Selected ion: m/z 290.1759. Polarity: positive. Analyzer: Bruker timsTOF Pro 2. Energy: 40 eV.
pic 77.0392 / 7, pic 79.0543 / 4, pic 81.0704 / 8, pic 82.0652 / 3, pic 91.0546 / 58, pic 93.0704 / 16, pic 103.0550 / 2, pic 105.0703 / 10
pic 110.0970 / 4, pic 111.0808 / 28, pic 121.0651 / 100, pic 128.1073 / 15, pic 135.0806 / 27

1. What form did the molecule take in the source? [M+H]+
2. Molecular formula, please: C17H23NO3
3. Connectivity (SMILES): COc1ccccc1CCC(=O)NC1CC12CCOCC2
